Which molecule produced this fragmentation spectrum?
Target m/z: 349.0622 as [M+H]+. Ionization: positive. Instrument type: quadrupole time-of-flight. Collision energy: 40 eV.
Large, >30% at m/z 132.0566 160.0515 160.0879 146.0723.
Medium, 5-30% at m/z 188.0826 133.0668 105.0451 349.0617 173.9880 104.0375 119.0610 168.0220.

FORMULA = C16H14Cl2N4O
SMILES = CCN(CC(=O)Nc1c(Cl)cccc1Cl)c1ccc(C#N)nc1
